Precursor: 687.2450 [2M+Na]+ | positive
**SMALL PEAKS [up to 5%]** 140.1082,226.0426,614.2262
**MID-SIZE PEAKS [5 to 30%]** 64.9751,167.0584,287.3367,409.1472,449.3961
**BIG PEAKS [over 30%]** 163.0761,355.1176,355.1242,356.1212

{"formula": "C19H16N4O2", "fragments": "355.1176 C19H16N4NaO2+; 167.0584 C9H8N2Na+", "rdbe": "14", "name": "N-(1-ethyl-1H-indol-5-yl)-4-oxo-4H-pyrido[1,2-a]pyrimidine-3-carboxamide", "smiles": "c1c(NC(=O)c2cnc3ccccn3c2=O)ccc2c1ccn2CC", "instrument": "Bruker timsTOF Pro 2", "collision_energy": "60 eV", "ccs": "257.0"}
